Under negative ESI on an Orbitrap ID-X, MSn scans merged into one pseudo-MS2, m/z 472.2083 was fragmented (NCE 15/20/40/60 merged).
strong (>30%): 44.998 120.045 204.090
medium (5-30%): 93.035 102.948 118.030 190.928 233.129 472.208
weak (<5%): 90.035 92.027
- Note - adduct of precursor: [M+HCOO]-
- Best-fit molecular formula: C23H29N3O5
- Major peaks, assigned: 204.090 C11H12N2O2-, 120.045 C7H6NO-, 93.035 C6H5O-
- Write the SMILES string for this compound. CCOc1ccc(N2CC(CNC(=O)NCc3ccc(OC)c(OC)c3)CC2=O)cc1
